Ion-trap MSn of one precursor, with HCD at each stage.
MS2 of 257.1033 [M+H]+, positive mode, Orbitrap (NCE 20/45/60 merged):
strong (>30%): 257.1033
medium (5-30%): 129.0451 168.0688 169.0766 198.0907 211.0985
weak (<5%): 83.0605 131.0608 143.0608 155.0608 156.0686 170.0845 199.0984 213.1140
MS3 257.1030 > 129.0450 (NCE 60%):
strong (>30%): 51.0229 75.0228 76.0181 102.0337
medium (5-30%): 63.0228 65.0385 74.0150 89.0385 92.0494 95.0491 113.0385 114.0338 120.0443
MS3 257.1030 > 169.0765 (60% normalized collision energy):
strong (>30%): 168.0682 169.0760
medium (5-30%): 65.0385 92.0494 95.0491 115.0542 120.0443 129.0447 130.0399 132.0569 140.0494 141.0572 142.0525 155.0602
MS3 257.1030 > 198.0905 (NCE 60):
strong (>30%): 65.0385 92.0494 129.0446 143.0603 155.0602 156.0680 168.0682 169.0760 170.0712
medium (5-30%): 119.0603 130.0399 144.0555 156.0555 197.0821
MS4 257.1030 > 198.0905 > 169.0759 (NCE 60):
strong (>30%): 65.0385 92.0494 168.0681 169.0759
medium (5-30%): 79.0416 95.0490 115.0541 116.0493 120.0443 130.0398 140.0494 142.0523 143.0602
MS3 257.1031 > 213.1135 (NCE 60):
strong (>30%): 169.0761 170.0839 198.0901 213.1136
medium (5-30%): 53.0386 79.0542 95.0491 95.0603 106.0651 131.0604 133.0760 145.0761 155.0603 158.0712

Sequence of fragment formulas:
C13H13N4O2+ -(C5H8N2O2)-> C8H5N2+
C13H13N4O2+ -(CO2)-> C12H13N4+
{"formula": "C13H12N4O2", "smiles": "Cn1ccc(-c2nc3ccccc3n2CC(=O)O)n1"}
